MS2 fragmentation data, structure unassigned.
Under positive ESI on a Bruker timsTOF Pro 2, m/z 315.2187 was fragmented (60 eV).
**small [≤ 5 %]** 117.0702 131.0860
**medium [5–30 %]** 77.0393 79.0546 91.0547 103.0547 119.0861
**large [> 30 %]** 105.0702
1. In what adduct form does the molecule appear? [M+H]+
2. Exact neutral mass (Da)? 314.2107
3. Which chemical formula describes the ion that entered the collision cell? C18H27N4O+
4. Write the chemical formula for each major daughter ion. 119.0861 C9H11+; 105.0702 C8H9+; 103.0547 C8H7+; 91.0547 C7H7+; 79.0546 C6H7+; 77.0393 C6H5+
5. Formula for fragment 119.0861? C9H11+
6. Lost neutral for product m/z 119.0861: C9H16N4O
7. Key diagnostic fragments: 91.0547 = benzyl/tropylium; 77.0393 = phenyl
8. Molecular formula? C18H26N4O
9. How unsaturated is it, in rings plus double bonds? 8
10. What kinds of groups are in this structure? alcohol, tertiary amine, benzene ring, pyrrolidine
11. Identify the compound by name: 1-{[2-(2-methylpropyl)phenyl]methyl}-3-[(1H-1,2,3-triazol-1-yl)methyl]pyrrolidin-3-ol
12. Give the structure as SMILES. CC(C)Cc1ccccc1CN1CCC(O)(Cn2ccnn2)C1
